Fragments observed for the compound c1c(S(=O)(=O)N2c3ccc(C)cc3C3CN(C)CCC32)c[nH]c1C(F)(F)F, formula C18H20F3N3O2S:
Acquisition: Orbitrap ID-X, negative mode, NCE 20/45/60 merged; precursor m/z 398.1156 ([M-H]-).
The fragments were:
m/z = 41.998; i = 0.03 | m/z = 64.019; i = 0.04 | m/z = 68.014; i = 0.03 | m/z = 133.014; i = 1.00 |
m/z = 149.009; i = 0.24 | m/z = 196.976; i = 0.67 | m/z = 398.115; i = 0.73
